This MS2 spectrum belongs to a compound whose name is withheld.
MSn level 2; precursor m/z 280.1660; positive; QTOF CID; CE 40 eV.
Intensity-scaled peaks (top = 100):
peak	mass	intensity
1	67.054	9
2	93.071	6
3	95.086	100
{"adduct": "[M+H]+", "formula": "C14H21N3O3", "smiles": "COCCC1(C(=O)Nc2nccn(C)c2=O)CCCC1", "name": "1-(2-methoxyethyl)-N-(4-methyl-3-oxo-3,4-dihydropyrazin-2-yl)cyclopentane-1-carboxamide"}
